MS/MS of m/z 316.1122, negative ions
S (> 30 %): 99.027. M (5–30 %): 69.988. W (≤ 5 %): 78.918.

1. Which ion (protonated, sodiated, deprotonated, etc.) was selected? [M-H]-
2. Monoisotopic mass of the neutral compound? 317.1198
3. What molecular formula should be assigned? C16H19N3O2S
4. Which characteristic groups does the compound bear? amide, benzene ring
5. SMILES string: c1(CCC)nnsc1C(=O)NCC1Cc2ccccc2CO1
6. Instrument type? Orbitrap ID-X
7. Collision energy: 60% (normalized)
